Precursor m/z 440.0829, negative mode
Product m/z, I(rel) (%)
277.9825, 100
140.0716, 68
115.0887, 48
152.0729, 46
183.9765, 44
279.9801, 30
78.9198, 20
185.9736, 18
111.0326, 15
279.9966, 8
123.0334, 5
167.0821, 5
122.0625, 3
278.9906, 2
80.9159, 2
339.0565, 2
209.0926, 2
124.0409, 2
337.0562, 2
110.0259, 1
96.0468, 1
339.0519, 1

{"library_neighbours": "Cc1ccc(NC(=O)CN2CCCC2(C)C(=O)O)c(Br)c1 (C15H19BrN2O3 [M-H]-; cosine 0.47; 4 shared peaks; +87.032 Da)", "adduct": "[M+HCOO]-", "formula": "C17H22BrN3O3", "fragments": "277.9825 C12H9BrNO2-; 183.9765 C7H7BrN-; 152.0729 C8H10NO2-; 140.0716 C7H10NO2-; 123.0334 C6H5NO2-; 115.0887 C5H11N2O-; 111.0326 C5H5NO2-; 78.9198 Br-", "diagnostic_ions": "78.9198 = bromide", "rdbe": "8", "smiles": "CCN(CC(=O)NC)C(=O)C1CC(=O)N(c2ccc(Br)c(C)c2)C1", "instrument": "Bruker timsTOF Pro 2", "collision_energy": "40 eV", "ccs": "198.0"}
